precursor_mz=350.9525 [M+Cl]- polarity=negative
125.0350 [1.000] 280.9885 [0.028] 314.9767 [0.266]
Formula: C12H10Cl2N2O2S
Fragments: 314.9767 C12H9Cl2N2O2S-, 125.0350 C5H5N2O2-
Neutral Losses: ClH (hydrogen chloride) to 314.9767
Smiles: O=c1cc(CSCc2ccc(Cl)c(Cl)c2)[nH]c(=O)[nH]1
Instrument: Orbitrap ID-X
Collision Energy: 20% (normalized)
